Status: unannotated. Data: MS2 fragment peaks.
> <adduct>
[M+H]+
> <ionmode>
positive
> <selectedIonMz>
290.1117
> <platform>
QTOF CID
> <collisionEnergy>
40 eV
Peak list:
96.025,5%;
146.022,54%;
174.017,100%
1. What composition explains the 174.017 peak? C7H3F3NO+
2. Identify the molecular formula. C12H14F3N3O2
3. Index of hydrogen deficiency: 6
4. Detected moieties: amide, pyridine, trifluoromethyl
5. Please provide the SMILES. CC(C)NC(=O)CNC(=O)c1cccnc1C(F)(F)F
